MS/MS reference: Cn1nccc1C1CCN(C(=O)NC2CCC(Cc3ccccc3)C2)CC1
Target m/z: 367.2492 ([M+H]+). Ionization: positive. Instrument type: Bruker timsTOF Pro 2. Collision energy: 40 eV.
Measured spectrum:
DOMINANT [30-100%]: 84.0819 [C5H10N+] 166.1346 [C9H16N3+]. INTERMEDIATE [5-30%]: 91.0548 [C7H7+] 95.0610 [C5H7N2+] 149.1081 [C9H13N2+] 164.0827 [C8H10N3O+] 192.1141 [C10H14N3O+]. MINOR [0-5%]: 83.0612 [C4H7N2+] 121.0769 [C7H9N2+] 200.0461.
